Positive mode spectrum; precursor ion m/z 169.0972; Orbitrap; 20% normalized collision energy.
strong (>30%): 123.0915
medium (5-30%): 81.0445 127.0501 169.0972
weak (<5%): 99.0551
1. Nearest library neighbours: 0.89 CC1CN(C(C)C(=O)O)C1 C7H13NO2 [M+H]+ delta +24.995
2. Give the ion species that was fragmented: [M+H]+
3. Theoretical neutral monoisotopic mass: 168.0899
4. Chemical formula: C8H12N2O2
5. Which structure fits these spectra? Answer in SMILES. CC(C)n1ccc(CC(=O)O)n1
